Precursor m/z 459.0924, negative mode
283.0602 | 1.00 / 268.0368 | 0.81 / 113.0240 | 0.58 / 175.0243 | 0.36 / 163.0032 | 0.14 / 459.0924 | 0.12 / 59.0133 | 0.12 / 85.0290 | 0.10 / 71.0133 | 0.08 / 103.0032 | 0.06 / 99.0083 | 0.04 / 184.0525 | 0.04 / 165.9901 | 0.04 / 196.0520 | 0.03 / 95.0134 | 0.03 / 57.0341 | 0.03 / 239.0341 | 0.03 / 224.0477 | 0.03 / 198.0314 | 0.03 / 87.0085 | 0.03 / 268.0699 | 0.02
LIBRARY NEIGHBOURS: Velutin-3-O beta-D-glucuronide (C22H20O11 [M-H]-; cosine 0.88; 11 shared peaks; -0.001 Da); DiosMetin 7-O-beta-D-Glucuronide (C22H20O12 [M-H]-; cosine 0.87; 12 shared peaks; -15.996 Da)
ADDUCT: [M-H]-
FORMULA: C22H20O11
FRAGMENTS: 283.0602 C16H11O5-, 268.0368 C15H8O5-, 175.0243 C6H7O6-, 113.0240 C5H5O3-, 103.0032 C3H3O4-, 85.0290 C4H5O2-, 71.0133 C3H3O2-, 59.0133 C2H3O2-
DIAGNOSTIC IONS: 175.0243 = glucuronate minus water; 113.0240 = hexuronic-acid or hexose ring fragment; 59.0133 = acetate or sugar cross-ring ion
NP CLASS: Shikimates and Phenylpropanoids; Flavonoids; Flavones
GROUPS: carboxylic acid; phenol; alcohol; methoxy; glycoside; benzene ring
SMILES: o1c(-c2ccccc2)cc(=O)c2c(O)cc(OC3OC(C(=O)O)C(O)C(O)C3O)c(OC)c12
NAME: Wogonoside
INSTRUMENT: Orbitrap ID-X
COLLISION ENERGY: NCE 15/20/60 merged
